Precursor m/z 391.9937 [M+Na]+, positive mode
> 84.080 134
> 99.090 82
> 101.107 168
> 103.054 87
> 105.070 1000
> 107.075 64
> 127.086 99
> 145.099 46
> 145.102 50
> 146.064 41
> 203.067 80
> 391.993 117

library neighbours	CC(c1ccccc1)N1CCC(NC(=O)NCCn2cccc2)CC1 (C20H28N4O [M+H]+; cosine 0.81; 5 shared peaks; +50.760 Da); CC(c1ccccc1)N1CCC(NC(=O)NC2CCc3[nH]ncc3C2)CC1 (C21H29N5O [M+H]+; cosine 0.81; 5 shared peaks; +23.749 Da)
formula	C15H16BrNO3S
precursor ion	C15H16BrNNaO3S+
fragments	107.075 C7H9N+, 105.070 C8H9+, 103.054 C8H7+
smiles	COc1cc(S(=O)(=O)NC(C)c2ccccc2)ccc1Br
instrument	Bruker timsTOF Pro 2
collision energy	stepped 20/40/60 eV
ccs	183.8
